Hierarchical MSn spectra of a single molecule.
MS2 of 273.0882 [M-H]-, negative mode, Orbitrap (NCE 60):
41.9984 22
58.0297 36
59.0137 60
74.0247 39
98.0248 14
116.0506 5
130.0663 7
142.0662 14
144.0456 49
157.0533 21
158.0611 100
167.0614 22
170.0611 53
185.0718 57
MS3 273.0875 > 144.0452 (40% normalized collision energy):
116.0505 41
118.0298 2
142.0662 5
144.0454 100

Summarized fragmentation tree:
C14H13N2O4- -(C5H7NO3)-> C9H6NO-
Formula: C14H14N2O4
Report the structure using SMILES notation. CC(=O)NC(Cc1c[nH]c2ccccc(=O)c12)C(=O)O
